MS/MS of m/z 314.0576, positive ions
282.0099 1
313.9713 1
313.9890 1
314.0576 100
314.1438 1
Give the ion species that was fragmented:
[M+H]+
Which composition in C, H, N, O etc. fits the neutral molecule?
C17H12ClNO3
Instrument:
Orbitrap ID-X
Energy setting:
NCE 20
